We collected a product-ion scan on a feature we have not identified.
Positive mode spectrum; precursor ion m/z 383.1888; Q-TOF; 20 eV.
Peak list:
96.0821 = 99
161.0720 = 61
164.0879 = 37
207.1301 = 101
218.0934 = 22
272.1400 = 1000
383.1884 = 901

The [M+H]+ assignment implies a neutral mass of 383.1888 - 1.0073 = 382.1815 Da.
Formula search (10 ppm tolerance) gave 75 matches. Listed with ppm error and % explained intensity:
C16H26F4N4S +0.2 ppm, 100%
C18H24F2N4O3 -0.3 ppm, 100%
C21H23FN4O2 +2.7 ppm, 100%
Coverage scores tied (C21H23FN4O2, C16H26F4N4S); formula set to C21H23FN4O2 (+2.7 ppm, RDBE 12).
Assign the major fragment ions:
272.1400 C15H18N3O2+, loss of C6H6FN
207.1301 C12H16FN2+, loss of C9H8N2O2
164.0879 C10H11FN+, loss of C11H13N3O2
96.0821 C6H10N+, loss of C15H14FN3O2
Identified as O=C1CN(C(=O)CN2CCC(Nc3ccc(F)cc3)CC2)c2ccccc2N1 (molecular formula C21H23FN4O2).
